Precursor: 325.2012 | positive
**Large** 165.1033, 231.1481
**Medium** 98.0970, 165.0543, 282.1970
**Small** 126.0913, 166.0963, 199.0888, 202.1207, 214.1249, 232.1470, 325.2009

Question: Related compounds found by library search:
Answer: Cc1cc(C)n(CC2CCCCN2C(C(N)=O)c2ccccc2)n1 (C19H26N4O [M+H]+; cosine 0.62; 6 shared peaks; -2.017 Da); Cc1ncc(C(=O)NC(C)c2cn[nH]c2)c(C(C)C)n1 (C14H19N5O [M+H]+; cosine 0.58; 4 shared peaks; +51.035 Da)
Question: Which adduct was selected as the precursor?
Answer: [M+H]+
Question: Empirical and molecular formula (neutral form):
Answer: C19H24N4O
Question: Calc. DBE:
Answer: 10
Question: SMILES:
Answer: C#CCN(Cc1cccc(C)n1)C(=O)c1c(C)nn(CCC)c1C
Question: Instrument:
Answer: Bruker timsTOF Pro 2
Question: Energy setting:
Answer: 20 eV
Question: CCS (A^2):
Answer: 180.7
